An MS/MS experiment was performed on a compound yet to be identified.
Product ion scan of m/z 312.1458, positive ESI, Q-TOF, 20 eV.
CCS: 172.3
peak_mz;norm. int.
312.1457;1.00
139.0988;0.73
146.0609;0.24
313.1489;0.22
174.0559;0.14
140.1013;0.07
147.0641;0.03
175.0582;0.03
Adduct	[M+H]+
Formula	C16H17N5O2
Groups	amide; lactam; benzene ring
Smiles	O=C(CN1Cc2ccccc2C1=O)Nc1nnc2n1CCCC2
